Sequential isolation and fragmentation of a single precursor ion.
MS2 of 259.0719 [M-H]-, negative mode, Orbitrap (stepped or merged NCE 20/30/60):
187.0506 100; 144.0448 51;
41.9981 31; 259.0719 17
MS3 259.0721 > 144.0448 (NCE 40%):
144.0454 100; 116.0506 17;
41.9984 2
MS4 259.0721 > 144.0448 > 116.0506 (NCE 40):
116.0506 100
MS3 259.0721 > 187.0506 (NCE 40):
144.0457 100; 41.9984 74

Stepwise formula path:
C13H11N2O4- -(C4H5NO3)-> C9H6NO- -(CO)-> C8H6N-
C13H11N2O4- -(C3H4O2)-> C10H7N2O2-
Which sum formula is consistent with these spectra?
C13H12N2O4
Structure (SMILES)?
O=C(O)CCNC(=O)c1cc2ccccc2c(=O)[nH]1
